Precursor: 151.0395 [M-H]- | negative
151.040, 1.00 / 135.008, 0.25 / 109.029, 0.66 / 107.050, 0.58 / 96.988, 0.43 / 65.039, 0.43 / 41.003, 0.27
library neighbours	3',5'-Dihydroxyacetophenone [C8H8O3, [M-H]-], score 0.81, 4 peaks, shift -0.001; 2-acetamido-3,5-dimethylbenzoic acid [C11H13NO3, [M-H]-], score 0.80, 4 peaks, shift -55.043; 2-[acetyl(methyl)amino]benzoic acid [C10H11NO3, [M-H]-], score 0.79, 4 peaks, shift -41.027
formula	C8H8O3
fragments	107.050 C7H7O-, 41.003 C2HO-
neutral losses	CO2 (carbon dioxide) to 107.050
class	Benzenoids > Benzene and substituted derivatives
smiles	OC(=O)C(O)c1ccccc1
name	mandelic acid
reported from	Pisolithus tinctorius, Pisolithus arhizus, among others
instrument	Orbitrap ID-X
collision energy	NCE 30
